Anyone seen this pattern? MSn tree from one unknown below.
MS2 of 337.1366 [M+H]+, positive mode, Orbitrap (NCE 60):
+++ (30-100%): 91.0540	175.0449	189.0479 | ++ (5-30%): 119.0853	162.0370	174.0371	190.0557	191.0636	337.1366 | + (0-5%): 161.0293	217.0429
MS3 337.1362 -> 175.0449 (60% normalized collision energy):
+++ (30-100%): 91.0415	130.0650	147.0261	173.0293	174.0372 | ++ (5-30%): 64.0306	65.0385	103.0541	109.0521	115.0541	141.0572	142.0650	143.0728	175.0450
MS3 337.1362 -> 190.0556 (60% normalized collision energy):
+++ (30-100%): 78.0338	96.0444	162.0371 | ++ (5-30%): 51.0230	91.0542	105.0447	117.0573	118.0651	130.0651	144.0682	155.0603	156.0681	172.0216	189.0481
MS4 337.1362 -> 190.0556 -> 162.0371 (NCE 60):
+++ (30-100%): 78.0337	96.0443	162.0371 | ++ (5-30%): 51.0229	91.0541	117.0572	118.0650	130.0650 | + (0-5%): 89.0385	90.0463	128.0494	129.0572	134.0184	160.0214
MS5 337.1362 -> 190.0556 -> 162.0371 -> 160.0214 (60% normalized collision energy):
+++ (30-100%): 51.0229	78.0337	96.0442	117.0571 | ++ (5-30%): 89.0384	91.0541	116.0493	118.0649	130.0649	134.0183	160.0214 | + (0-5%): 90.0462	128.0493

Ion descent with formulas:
C20H21N2OS+ -(C10H12NO)-> C10H9NS+
C20H21N2OS+ -(C10H11O)-> C10H10N2S+ -(CH2N)-> C9H8NS+ -(H2)-> C9H6NS+
{"formula": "C20H20N2OS", "smiles": "CCC(C(=O)NCc1ccnc(-c2cccs2)c1)c1ccccc1"}
